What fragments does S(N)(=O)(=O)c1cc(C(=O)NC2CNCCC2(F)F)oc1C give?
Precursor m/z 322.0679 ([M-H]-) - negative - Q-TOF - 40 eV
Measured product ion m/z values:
- big peaks: 79.9818
- mid-size peaks: 160.0059
- small peaks: 63.9627; 77.9663; 81.0351; 131.0393; 144.0461; 146.0587; 174.0584
